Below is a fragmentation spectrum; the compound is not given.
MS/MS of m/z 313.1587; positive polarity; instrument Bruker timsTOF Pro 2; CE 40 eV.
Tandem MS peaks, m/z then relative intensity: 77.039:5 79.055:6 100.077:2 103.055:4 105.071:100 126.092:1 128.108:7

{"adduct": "[M+H]+", "neutral_mass": "312.1508", "precursor_ion": "C15H25N2O3S+", "fragments": "128.108 C7H14NO+, 105.071 C8H9+, 79.055 C6H7+", "diagnostic_ions": "77.039 = phenyl", "formula": "C15H24N2O3S", "rdbe": "5", "groups": "tertiary amine, sulfonamide, benzene ring, morpholine", "smiles": "C(c1cccc(C)c1)S(=O)(=O)NC(C)CN1CCOCC1"}
